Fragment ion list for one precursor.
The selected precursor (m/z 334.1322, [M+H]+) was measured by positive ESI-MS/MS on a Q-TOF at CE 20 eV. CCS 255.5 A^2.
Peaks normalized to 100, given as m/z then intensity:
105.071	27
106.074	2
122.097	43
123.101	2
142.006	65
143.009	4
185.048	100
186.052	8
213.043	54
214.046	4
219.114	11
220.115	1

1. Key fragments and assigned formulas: 213.043 C9H10ClN2O2+, 185.048 C8H10ClN2O+, 142.006 C6H5ClNO+, 122.097 C8H12N+, 105.071 C8H9+
2. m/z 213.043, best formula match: C9H10ClN2O2+
3. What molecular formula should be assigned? C17H20ClN3O2
4. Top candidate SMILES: CC(NC(=O)c1cc(Cl)cn1C)C(=O)NCCc1ccccc1
